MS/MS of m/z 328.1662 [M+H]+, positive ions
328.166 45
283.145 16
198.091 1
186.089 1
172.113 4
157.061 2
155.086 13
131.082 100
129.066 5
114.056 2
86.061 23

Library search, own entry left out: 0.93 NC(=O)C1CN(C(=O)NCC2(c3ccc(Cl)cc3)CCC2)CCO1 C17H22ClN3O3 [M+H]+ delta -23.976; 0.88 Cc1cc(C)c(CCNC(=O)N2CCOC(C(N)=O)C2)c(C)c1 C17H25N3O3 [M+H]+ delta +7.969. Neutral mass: 327.1583. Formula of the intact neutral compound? C18H21N3O3. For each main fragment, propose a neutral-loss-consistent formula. 283.145 C17H19N2O2+; 155.086 C12H11+; 131.082 C5H11N2O2+; 129.066 C5H9N2O2+; 86.061 C4H8NO+. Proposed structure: NC(=O)C1CN(C(=O)NCCc2cccc3ccccc23)CCO1. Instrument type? Bruker timsTOF Pro 2. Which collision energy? 20 eV. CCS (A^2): 168.7.
